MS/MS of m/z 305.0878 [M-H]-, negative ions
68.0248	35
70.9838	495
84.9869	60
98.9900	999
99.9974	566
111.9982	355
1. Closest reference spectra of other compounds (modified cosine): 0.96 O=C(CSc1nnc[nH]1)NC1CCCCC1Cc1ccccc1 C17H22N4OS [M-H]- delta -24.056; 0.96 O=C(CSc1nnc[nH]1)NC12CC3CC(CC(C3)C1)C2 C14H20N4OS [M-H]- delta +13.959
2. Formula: C14H15FN4OS
3. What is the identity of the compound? N-cyclopropyl-N-[(2-fluorophenyl)methyl]-2-(4H-1,2,4-triazol-3-ylsulfanyl)acetamide
4. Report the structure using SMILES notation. O=C(CSc1nnc[nH]1)N(Cc1ccccc1F)C1CC1
5. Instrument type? Bruker timsTOF Pro 2
6. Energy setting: 60 eV
7. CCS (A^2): 166.2
